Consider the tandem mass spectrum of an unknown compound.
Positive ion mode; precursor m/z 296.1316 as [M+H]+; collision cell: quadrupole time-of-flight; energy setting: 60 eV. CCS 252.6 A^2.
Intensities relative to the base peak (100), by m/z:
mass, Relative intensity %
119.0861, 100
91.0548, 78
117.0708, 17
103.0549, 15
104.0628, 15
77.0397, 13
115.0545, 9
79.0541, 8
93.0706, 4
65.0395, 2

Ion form [M+H]+; neutral M computed as 296.1316 - 1.0073 = 295.1243.
Accurate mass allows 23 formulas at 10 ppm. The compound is C15H21NO3S (+0.4 ppm, 6 rings plus double bonds).
Subformula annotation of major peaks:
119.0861 C9H11+, loss of C6H11NO3S
117.0708 C9H9+, loss of C6H13NO3S
115.0545 C9H7+, loss of C6H15NO3S
104.0628 C8H8+, loss of C7H14NO3S
103.0549 C8H7+, loss of C7H15NO3S
91.0548 C7H7+, loss of C8H15NO3S; benzyl/tropylium
77.0397 C6H5+, loss of C9H17NO3S; phenyl
Fragment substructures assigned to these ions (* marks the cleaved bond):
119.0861 *Cc1cc(C)ccc1C
117.0708 *Cc1cc(C)ccc1C
104.0628 *c1cc(C)ccc1C
103.0549 *c1cc(C)ccc1C
Structure: Cc1ccc(C)c(CC(=O)NC2CCCS(=O)(=O)C2)c1 (C15H21NO3S).
